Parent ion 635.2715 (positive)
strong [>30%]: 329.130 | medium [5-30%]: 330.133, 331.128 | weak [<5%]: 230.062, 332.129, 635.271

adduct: [2M+Na]+
neutral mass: 306.1402
formula: C16H22N2O2S
rdbe: 7
smiles: CC(C)(NC(=O)CSc1ccccc1)C(=O)N1CCCC1
instrument: Bruker timsTOF Pro 2
collision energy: stepped 20/40/60 eV
ccs: 250.6
